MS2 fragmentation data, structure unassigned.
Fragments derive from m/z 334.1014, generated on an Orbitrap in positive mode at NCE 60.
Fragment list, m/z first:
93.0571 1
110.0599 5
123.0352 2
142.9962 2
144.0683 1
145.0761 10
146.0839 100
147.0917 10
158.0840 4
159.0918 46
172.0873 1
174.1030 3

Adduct [M+H]+ -> M = 334.1014 - 1.0073 = 333.0941 Da
We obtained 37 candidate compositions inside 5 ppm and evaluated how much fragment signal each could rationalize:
C13H14F3N3O4 +1.4 ppm, 100%
C16H16FN3O2S -1.8 ppm, 100%
C9H13F2N9OS +2.8 ppm, 100%
Same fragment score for C16H16FN3O2S and C13H14F3N3O4; reported formula C16H16FN3O2S (error -1.8 ppm, RDBE 10).
Annotated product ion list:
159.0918 C10H11N2+, loss of C6H6FNO2S
158.0840 C10H10N2+, loss of C6H7FNO2S
147.0917 C9H11N2+, loss of C7H6FNO2S
146.0839 C9H10N2+, loss of C7H7FNO2S
145.0761 C9H9N2+, loss of C7H8FNO2S
So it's c1c(C)ccn2cc(CCNS(=O)(=O)c3ccc(F)cc3)nc12, which fits C16H16FN3O2S.
Similar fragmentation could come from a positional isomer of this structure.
